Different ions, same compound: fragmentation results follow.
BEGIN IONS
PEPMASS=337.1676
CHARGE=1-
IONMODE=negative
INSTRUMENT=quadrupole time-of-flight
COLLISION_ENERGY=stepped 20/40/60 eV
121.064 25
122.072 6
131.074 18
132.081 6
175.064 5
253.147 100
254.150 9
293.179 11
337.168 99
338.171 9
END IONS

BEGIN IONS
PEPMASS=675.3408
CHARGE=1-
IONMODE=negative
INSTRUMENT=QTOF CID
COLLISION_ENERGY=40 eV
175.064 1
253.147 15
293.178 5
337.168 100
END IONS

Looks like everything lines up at 338.1749 from 337.1676 as [M-H]-; 338.1740 from 675.3408 as [2M-H]- neutral.
- What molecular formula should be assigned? C19H22N4O2
- Which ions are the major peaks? from the [M-H]- precursor, 293.179 C18H21N4-; 253.147 C15H17N4-; 132.081 C9H10N-; 131.074 C9H9N-; 121.064 C8H9O-
- Predicted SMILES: O=C(O)c1cccc2c1CCCN2Cc1nnc(C2CC2)n1C1CC1
